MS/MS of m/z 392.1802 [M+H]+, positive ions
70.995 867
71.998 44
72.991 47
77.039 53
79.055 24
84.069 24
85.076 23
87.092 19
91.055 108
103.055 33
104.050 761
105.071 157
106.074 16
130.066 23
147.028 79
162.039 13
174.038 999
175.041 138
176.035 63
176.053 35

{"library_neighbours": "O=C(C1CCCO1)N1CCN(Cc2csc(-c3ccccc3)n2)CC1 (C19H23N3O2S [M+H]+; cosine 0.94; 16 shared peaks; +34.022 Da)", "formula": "C23H25N3OS", "precursor_ion": "C23H26N3OS+", "fragments": "176.053 C10H10NS+; 174.038 C10H8NS+; 105.071 C8H9+; 103.055 C8H7+; 91.055 C7H7+; 77.039 C6H5+", "groups": "amide; tertiary amine; benzene ring; piperazine; thiazole", "smiles": "O=C(CCc1ccccc1)N1CCN(Cc2csc(-c3ccccc3)n2)CC1", "instrument": "Bruker timsTOF Pro 2", "collision_energy": "60 eV", "ccs": "196.6"}
